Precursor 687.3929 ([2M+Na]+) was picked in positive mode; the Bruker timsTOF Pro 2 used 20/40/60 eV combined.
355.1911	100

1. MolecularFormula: C18H25FN4O
2. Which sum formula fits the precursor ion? C36H50F2N8NaO2+
3. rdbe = 8
